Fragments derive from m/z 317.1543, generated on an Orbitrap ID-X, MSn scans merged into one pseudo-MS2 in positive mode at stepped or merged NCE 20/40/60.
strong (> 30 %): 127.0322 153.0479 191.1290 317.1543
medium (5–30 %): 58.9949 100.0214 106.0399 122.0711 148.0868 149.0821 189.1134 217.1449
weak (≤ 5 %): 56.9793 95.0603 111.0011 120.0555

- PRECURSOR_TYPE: [M+H]+
- Neutral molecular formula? C15H20N6S
- What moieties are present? piperazine; pyrrolidine; thiazole; pyrimidine
- Please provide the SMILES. c1cnc(N2CCCC2)nc1N1CCN(c2nccs2)CC1
- Structure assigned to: 2-(pyrrolidin-1-yl)-4-[4-(1,3-thiazol-2-yl)piperazin-1-yl]pyrimidine
